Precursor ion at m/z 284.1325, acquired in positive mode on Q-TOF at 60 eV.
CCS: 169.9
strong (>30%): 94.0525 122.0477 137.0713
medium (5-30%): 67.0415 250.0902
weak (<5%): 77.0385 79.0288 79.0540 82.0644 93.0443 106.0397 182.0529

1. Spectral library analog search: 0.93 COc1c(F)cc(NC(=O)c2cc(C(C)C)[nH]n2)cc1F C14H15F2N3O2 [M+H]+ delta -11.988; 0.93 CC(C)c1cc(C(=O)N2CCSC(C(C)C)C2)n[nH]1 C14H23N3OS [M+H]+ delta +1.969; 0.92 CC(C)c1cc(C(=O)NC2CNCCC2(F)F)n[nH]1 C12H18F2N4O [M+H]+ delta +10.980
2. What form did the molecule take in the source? [M+H]+
3. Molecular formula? C12H15F2N5O
4. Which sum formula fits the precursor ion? C12H16F2N5O+
5. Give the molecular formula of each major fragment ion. 250.0902 C11H10F2N5+; 137.0713 C7H9N2O+
6. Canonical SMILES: CC(C)c1cc(C(=O)Nc2cnn(CC(F)F)c2)n[nH]1
